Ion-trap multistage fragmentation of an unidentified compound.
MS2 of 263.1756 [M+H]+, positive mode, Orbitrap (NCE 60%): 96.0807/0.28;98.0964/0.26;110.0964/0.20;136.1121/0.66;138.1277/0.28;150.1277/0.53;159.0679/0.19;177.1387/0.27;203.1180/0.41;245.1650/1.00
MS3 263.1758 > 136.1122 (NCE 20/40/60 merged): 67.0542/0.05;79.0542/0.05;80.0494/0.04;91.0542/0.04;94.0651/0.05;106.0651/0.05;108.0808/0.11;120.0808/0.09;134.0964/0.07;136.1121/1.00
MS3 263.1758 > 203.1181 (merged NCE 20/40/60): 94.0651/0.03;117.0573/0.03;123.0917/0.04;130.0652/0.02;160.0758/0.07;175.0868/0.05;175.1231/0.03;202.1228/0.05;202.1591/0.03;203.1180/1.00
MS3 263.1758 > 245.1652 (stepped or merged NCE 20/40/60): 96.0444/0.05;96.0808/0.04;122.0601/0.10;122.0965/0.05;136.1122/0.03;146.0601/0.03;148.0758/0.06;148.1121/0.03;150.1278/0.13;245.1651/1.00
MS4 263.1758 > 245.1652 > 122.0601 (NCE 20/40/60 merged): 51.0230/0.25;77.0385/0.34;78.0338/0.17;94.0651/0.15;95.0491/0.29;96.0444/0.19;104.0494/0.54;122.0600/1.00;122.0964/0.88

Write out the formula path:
C15H23N2O2+ -(C6H9NO2)-> C9H14N+
C15H23N2O2+ -(C3H8O)-> C12H15N2O+
C15H23N2O2+ -(H2O)-> C15H21N2O+ -(C8H13N)-> C7H8NO+
{"formula": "C15H22N2O2", "name": "Oxysophocarpine", "smiles": "C12CC=CC(=O)N1CC1CCC[N+]3([O-])CCCC2C13", "main_family": "Fabaceae"}
